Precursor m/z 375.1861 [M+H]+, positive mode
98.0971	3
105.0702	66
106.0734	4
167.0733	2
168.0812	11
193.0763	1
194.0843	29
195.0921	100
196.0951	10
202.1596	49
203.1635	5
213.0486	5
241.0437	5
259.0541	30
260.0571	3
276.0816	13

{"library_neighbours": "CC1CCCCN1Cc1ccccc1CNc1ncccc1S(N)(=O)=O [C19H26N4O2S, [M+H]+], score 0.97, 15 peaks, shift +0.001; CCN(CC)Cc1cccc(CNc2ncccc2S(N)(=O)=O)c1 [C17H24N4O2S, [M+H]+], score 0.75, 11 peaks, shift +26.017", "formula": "C19H26N4O2S", "name": "2-[({2-[(3-methylpiperidin-1-yl)methyl]phenyl}methyl)amino]pyridine-3-sulfonamide", "smiles": "CC1CCCN(Cc2ccccc2CNc2ncccc2S(N)(=O)=O)C1", "instrument": "Bruker timsTOF Pro 2", "collision_energy": "40 eV", "ccs": "180.4"}
